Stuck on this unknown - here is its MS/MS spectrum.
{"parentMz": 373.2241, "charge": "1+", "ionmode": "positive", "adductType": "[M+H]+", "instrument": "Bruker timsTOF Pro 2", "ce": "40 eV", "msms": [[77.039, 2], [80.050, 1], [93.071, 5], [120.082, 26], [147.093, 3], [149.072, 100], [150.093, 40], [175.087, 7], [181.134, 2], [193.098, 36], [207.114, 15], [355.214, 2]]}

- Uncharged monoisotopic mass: 372.2161
- Precursor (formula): C20H29N4O3+
- Top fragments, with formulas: 193.098 C10H13N2O2+, 150.093 C9H12NO+, 149.072 C8H9N2O+
- Any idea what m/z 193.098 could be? C10H13N2O2+
- How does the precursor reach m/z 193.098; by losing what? C10H16N2O
- what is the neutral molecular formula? C20H28N4O3
- How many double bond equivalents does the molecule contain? 9
- Identify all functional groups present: amide; methoxy; pyridine; pyrazole
- Putative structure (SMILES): COc1c(C)cnc(CN(C)C(=O)c2c3c(nn2C)C(C)OC(C)C3)c1C
